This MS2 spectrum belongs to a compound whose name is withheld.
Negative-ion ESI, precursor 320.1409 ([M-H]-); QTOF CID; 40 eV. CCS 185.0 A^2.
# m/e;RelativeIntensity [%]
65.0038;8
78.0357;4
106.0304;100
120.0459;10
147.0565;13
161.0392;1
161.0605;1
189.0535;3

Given [M-H]-, one obtains M = 320.1409 + 1.0073 = 321.1482 Da.
Mass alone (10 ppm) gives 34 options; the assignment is C19H19N3O2, error +1.4 ppm, RDBE 12.
Proposed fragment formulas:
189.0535 C9H7N3O2-, loss of C10H11
147.0565 C8H7N2O-, loss of C11H11NO
The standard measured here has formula C19H19N3O2 and structure Cc1cc(C(=O)NCc2ccc3c(c2)CCC3)c2c(C)noc2n1.
